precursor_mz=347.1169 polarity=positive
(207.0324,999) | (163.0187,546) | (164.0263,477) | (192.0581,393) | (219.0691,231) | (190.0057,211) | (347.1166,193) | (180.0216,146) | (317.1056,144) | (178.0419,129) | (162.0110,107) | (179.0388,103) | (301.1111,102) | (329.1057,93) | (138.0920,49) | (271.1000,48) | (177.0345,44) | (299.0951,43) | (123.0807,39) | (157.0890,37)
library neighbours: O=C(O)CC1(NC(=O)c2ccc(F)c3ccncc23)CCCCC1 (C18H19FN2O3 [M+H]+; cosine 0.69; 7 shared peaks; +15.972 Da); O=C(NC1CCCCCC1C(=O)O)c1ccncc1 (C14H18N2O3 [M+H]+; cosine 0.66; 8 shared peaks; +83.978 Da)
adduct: [M+H]+
neutral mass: 346.1084
candidate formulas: C18H19ClN2O3 (+3.5 ppm), C16H16ClFN6 (-3.7 ppm), C22H19O2P (-7.6 ppm); 91 CHNOPSFCl formulas within 10 ppm
formula: C18H19ClN2O3
fragments: 317.1056 C17H18ClN2O2+; 301.1111 C17H18ClN2O+; 219.0691 C12H12ClN2+; 207.0324 C10H8ClN2O+; 190.0057 C10H5ClNO+; 179.0388 C9H8ClN2+; 164.0263 C9H7ClN+; 162.0110 C9H5ClN+
smiles: O=C(NC1CCOC12CCOCC2)c1ccnc2cc(Cl)ccc12
instrument: Bruker timsTOF Pro 2
collision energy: 40 eV
